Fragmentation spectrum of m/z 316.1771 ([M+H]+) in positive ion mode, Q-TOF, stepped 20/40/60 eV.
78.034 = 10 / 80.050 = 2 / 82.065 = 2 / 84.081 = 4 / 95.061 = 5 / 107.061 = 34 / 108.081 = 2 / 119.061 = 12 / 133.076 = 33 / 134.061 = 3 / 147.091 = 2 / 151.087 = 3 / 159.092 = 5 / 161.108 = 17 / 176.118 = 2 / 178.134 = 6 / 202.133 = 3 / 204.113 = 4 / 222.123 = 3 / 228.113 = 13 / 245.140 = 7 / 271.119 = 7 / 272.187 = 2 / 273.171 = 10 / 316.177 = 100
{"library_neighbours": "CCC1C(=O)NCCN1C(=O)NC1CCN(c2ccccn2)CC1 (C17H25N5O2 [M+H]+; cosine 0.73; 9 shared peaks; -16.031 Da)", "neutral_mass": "315.1695", "candidate_formulas": "C16H21N5O2 (+0.9 ppm), C11H22ClN9 (+3.7 ppm), C15H25NO6 (+5.2 ppm), C13H27F2NO3S (+5.9 ppm); 24 CHNOPSFCl formulas within 10 ppm", "formula": "C16H21N5O2", "fragments": "161.108 C10H13N2+; 133.076 C8H9N2+; 119.061 C7H7N2+; 107.061 C6H7N2+; 78.034 C5H4N+", "smiles": "CCn1c(=O)cc(N2CCC(CNc3ccccn3)C2)[nH]c1=O", "name": "3-ethyl-6-(3-{[(pyridin-2-yl)amino]methyl}pyrrolidin-1-yl)-1,2,3,4-tetrahydropyrimidine-2,4-dione"}
